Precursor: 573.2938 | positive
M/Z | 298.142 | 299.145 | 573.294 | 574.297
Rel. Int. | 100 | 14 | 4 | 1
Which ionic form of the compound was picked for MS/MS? [2M+Na]+
Molecular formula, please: C16H21NO3
Exercise: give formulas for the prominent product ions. 298.142 C16H21NNaO3+
MS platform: Bruker timsTOF Pro 2
Collision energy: stepped 20/40/60 eV
CCS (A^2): 235.1
